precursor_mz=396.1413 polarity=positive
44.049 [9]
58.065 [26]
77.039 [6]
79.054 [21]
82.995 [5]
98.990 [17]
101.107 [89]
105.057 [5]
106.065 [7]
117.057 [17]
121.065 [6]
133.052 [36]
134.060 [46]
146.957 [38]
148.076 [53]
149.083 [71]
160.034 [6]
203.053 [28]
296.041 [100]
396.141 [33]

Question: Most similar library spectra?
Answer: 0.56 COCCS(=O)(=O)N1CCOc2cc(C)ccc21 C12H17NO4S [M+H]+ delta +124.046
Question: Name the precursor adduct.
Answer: [M+H]+
Question: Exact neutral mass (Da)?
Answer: 395.1337
Question: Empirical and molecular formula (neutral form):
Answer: C18H25N3O3S2
Question: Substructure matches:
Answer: methoxy; tertiary amine; sulfonamide; benzene ring; piperazine; thiophene
Question: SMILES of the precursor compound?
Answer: COc1ccc(C(CNS(=O)(=O)c2cccs2)N2CCN(C)CC2)cc1
Question: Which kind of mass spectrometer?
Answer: Orbitrap ID-X, MSn scans merged into one pseudo-MS2
Question: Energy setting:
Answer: merged NCE 15/20/30/40/60
